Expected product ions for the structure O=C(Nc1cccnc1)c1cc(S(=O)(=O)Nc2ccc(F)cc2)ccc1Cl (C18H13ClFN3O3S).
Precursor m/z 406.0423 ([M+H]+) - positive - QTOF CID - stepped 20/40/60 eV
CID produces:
(79.042,32)
(95.060,77)
(96.045,122)
(111.048,653)
(121.040,45)
(137.987,63)
(168.069,34)
(169.077,88)
(197.071,56)
(203.038,45)
(204.045,27)
(231.033,54)
(232.040,999)
(406.043,860)
CCS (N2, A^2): 194.6
